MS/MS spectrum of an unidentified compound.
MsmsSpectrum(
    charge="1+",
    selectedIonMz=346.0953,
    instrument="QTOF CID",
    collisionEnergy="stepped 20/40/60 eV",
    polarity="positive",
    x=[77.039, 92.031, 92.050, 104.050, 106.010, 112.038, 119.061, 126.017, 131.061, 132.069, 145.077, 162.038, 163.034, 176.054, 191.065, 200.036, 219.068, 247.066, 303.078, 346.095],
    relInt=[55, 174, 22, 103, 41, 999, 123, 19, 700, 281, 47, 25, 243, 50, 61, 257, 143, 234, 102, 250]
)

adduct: [M+H]+
formula: C13H14F3N5OS
smiles: CC(SCc1nnnn1-c1ccccc1)C(=O)NCC(F)(F)F
